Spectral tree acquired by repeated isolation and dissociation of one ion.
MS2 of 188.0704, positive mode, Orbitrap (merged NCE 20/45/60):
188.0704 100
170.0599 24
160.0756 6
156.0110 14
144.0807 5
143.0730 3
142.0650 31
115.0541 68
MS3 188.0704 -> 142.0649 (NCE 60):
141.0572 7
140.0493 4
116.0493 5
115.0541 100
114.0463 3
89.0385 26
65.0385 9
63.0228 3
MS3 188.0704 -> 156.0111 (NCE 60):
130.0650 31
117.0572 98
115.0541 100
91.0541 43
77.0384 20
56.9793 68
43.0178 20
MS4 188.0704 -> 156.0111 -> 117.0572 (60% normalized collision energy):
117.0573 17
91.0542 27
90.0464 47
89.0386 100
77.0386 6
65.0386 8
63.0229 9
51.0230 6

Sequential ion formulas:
C11H10NO2+ -(CH2O2)-> C10H8N+
Question: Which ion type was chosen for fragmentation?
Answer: [M+H]+
Question: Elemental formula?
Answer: C11H9NO2
Question: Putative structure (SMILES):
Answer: Cc1c(C(=O)O)cnc2ccccc12
